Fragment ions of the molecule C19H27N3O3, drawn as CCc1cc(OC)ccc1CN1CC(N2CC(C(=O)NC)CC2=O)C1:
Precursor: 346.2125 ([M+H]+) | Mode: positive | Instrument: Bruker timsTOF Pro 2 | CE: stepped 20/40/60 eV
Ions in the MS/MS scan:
+++ above 30% of base peak:
149.097 [C10H13O+]
++ 5-30%:
91.054 [C7H7+],119.086 [C9H11+],134.073 [C7H8N3+],117.070 [C9H9+],346.213 [C19H28N3O3+]
+ below 5%:
115.055 [C9H7+],103.055 [C8H7+],104.062 [C8H8+]
Collision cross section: 188.2
